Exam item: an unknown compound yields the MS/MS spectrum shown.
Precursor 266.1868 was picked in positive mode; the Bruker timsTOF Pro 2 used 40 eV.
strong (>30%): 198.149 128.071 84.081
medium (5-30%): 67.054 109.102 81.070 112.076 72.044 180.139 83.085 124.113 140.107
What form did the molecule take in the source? [M+H]+. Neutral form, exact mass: 265.1790. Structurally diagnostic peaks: 84.081 = tetrahydropyridinium (piperidine type). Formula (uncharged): C14H23N3O2. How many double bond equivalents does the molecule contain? 5. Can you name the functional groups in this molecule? amide; alcohol; piperidine; imidazole. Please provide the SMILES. CC(O)CC1CCCCN1C(=O)CCn1ccnc1.
